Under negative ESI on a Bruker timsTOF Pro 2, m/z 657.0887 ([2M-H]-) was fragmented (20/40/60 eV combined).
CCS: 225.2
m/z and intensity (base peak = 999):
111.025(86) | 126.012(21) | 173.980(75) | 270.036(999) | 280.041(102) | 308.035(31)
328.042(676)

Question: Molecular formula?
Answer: C12H12FN3O5S
Question: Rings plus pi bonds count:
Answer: 8
Question: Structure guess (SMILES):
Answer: N(c1ccn(C)n1)S(=O)(=O)c1ccc(OCC(=O)O)c(F)c1
